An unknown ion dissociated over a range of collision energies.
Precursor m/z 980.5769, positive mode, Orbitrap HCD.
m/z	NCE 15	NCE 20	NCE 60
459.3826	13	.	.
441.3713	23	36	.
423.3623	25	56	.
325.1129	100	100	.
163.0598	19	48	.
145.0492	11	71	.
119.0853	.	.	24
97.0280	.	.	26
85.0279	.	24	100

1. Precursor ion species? [M+NH4]+
2. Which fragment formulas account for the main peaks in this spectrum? 459.3826 C30H51O3+, 441.3713 C30H49O2+, 423.3623 C30H47O+, 163.0598 C6H11O5+, 145.0492 C6H9O4+, 119.0853 C9H11+, 97.0280 C5H5O2+, 85.0279 C4H5O2+
3. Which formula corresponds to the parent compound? C48H82O19
4. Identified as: Mogroside III A1
5. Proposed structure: OC1C(O)C(COC2OC(CO)C(O)C(O)C2O)OC(OC(CCC(C)C2CCC3(C)C4CC=C5C(CCC(O)C5(C)C)C4(C)C(O)CC23C)C(C)(C)O)C1OC1OC(CO)C(O)C(O)C1O
